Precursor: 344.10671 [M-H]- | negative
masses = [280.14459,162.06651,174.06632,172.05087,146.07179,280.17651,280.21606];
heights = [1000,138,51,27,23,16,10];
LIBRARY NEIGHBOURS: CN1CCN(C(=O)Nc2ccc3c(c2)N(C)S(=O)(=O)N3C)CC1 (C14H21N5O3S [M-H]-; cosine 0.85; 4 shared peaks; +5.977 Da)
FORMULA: C17H19N3O3S
FRAGMENTS: 280.14459 C17H18N3O-; 174.06632 C9H8N3O-
SMILES: CC(C(=O)Nc1ccc2c(c1)N(C)S(=O)(=O)N2C)c1ccccc1
INSTRUMENT: Orbitrap ID-X
COLLISION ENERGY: 20% (normalized)
